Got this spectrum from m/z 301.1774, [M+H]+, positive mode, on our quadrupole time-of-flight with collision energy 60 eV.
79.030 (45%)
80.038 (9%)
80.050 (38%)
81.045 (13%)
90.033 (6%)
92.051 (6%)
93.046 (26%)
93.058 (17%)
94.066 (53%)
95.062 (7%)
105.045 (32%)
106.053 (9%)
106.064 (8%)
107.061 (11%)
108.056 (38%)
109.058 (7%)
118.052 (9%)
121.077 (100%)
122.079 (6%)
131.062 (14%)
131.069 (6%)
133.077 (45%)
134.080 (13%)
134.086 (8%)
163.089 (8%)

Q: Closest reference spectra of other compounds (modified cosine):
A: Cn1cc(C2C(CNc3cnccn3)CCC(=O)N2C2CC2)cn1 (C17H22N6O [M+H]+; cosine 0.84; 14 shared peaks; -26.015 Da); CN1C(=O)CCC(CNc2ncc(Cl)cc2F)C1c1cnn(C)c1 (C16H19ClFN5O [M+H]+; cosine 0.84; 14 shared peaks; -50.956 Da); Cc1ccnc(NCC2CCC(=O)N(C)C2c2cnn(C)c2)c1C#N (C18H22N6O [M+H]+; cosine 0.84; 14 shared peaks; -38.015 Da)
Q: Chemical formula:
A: C15H20N6O
Q: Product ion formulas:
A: 121.077 C7H9N2+; 94.066 C6H8N+; 79.030 C4H3N2+
Q: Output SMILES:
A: CN1C(=O)CCC(CNc2cnccn2)C1c1cnn(C)c1
